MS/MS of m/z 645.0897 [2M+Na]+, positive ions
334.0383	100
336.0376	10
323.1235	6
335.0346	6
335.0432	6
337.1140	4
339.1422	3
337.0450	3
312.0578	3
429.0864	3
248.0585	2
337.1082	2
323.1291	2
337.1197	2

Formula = C13H14ClN3O2S
Smiles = O=C(Nc1cnn(CC2CCCO2)c1)c1ccc(Cl)s1
Instrument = Bruker timsTOF Pro 2
Collision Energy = 20/40 eV combined
Ccs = 231.0
